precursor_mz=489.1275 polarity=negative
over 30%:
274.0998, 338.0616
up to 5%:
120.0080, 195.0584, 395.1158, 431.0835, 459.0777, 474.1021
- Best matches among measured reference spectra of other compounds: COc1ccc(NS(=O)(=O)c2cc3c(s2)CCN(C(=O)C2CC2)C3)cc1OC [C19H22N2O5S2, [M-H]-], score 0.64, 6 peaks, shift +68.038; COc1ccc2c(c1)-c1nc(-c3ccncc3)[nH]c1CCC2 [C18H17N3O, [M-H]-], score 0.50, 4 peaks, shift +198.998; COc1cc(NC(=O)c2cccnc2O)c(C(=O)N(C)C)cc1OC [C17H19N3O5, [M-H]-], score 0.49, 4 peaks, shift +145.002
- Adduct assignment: [M-H]-
- MolecularFormula: C22H26N4O5S2
- Ontology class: Benzene and substituted derivatives / Sulfanilides
- functional_groups: amide, methoxy, aniline nitrogen, sulfonamide, benzene ring, pyrrolidine, thiazole
- Give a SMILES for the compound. c1(S(=O)(=O)Nc2ccc(OC)cc2OC)cc(-c2nc(C)c(C(=O)N3CCCC3)s2)n(C)c1
- Which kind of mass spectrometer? Orbitrap ID-X
- Collision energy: NCE 45
